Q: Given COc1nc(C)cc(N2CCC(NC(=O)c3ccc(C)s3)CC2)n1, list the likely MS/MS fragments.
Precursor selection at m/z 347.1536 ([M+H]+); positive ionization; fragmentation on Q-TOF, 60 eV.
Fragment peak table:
      m/z intensité
===================
  82.0292       4.5
  97.0112       7.9
 123.0557      33.2
 125.0059     100.0
 138.0668       2.1
 140.0824       2.1
 152.0823      29.7
 178.0981       2.4
Collision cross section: 188.9
